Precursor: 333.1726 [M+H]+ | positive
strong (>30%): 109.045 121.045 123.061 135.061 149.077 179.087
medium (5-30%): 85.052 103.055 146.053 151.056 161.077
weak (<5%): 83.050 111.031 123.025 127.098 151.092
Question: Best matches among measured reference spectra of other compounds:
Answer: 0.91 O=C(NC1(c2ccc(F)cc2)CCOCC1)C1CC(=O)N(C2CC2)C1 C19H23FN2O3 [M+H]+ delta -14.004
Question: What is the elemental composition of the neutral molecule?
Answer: C17H21FN4O2
Question: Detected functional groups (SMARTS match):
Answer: amide; benzene ring; aryl fluoride
Question: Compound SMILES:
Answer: Fc1ccc(C2(C(=O)Nc3ncnn3C(C)C)CCOCC2)cc1
Question: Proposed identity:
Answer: 4-(4-fluorophenyl)-N-[1-(propan-2-yl)-1H-1,2,4-triazol-5-yl]oxane-4-carboxamide
Question: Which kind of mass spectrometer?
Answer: Bruker timsTOF Pro 2
Question: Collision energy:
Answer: 40 eV
Question: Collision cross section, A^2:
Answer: 175.7
